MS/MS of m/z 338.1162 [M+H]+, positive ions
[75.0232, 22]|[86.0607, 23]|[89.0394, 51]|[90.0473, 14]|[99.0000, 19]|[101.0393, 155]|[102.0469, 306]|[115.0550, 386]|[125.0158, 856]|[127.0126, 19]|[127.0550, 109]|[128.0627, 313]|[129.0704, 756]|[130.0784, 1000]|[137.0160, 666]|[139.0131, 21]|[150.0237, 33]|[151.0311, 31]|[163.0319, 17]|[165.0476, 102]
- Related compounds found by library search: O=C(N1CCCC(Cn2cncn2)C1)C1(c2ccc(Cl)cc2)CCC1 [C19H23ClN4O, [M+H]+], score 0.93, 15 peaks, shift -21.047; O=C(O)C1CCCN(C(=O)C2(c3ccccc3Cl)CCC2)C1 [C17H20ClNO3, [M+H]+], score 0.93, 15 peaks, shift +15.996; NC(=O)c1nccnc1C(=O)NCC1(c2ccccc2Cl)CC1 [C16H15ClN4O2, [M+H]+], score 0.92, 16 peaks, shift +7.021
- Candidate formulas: C17H20ClNO4 (+2.5 ppm), C15H17ClFN5O (-4.9 ppm), C11H21ClN5O3P (+5.5 ppm), C8H16F5N7S (-5.6 ppm), C20H16FNO3 (-7.4 ppm); 67 CHNOPSFCl formulas within 10 ppm
- Molecular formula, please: C17H20ClNO4
- Which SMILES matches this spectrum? O=C(O)CC1CN(C(=O)C2(c3cccc(Cl)c3)CCC2)CCO1
- Instrument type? Bruker timsTOF Pro 2
- Collision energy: 60 eV
- Collision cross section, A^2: 172.6
